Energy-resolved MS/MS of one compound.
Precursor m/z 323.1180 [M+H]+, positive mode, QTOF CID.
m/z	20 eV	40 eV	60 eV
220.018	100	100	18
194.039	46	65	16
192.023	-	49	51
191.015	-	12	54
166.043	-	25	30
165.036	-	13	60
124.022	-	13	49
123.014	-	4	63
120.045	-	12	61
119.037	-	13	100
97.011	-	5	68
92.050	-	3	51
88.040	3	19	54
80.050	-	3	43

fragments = 220.018 C9H6N3O2S+, 194.039 C8H8N3OS+, 192.023 C8H6N3OS+, 166.043 C7H8N3S+, 92.050 C6H6N+, 88.040 C3H6NO2+, 80.050 C5H6N+
formula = C14H18N4O3S
smiles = CC(C)N(CCO)C(=O)Nc1nnc(C=Cc2ccco2)s1
